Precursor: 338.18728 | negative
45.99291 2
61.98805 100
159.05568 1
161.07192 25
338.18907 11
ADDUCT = [M-H]-
CANDIDATE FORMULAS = C20H25N3O2 (-0.4 ppm), C10H23F2N9O2 (+0.8 ppm), C17H29ClF3N (+1.5 ppm), C14H31Cl2N5 (-3.2 ppm), C13H22FN9O (+4.2 ppm); 13 CHNOPSFCl formulas within 5 ppm
FORMULA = C20H25N3O2
FRAGMENTS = 161.07192 C9H9N2O-
SMILES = N1CCc2ccc(NC(=O)NC3CC4CC3C3CCCC43)cc2C1=O
INSTRUMENT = Orbitrap ID-X
COLLISION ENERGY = merged NCE 15/20/60
